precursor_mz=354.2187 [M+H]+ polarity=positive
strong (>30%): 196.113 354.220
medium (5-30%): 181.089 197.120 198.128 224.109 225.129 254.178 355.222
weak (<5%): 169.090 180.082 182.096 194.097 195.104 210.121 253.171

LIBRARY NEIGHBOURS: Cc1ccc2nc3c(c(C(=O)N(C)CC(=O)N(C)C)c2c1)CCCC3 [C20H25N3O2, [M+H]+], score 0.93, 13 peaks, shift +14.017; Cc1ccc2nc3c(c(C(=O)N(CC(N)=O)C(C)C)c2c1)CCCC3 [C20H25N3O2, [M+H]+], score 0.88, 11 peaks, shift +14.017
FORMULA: C21H27N3O2
SMILES: CCN(CC(=O)N(C)C)C(=O)c1c2c(nc3ccc(C)cc13)CCCC2
INSTRUMENT: Bruker timsTOF Pro 2
COLLISION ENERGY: 20/40/60 eV combined
CCS: 188.3
